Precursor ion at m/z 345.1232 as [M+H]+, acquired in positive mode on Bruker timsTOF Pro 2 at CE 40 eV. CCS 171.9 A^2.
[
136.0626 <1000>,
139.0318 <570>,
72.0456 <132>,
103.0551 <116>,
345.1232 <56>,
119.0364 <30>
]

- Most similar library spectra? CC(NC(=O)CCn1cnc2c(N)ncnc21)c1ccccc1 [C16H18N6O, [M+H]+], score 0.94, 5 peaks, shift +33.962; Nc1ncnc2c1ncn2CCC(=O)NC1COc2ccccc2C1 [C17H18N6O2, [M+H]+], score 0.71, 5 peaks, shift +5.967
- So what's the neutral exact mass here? 344.1152
- Determine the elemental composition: C16H17ClN6O
- The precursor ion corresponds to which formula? C16H18ClN6O+
- Which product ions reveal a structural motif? 136.0626 = protonated adenine
- Proposed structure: CC(NC(=O)CCn1cnc2c(N)ncnc21)c1cccc(Cl)c1
- What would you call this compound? 3-(6-amino-9H-purin-9-yl)-N-[(1R)-1-(3-chlorophenyl)ethyl]propanamide
